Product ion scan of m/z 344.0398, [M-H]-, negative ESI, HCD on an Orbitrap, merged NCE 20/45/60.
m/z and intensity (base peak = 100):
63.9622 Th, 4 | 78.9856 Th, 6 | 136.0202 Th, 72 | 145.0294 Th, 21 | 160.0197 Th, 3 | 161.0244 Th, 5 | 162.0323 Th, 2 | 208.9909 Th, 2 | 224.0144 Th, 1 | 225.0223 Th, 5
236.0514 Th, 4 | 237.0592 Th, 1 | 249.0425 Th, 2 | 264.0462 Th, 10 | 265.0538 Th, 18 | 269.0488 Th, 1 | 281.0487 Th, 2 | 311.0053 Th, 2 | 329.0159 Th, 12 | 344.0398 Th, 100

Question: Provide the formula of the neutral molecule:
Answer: C17H12FNO4S
Question: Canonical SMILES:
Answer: CS(=O)(=O)c1ccc(Oc2cc(F)cc(C#N)c2)c2c1C(=O)CC2
